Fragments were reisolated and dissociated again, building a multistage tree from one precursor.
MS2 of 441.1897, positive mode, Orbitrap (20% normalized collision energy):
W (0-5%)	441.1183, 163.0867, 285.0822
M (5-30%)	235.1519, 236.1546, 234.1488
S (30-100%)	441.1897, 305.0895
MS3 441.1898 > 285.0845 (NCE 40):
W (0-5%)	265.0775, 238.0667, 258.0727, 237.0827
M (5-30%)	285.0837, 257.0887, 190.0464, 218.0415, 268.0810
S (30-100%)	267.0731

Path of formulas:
C24H24F3N4O+ -(C8H13FN2)-> C16H11F2N2O+
Question: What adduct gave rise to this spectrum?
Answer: [M+H]+
Question: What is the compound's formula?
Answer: C24H23F3N4O
Question: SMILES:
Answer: CC(C)c1ccc(NC(=O)c2c(-c3cc(F)ccc3F)ccnc2N2CCC(F)C2)cn1
Question: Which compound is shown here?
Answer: Nav1.1 activator 1
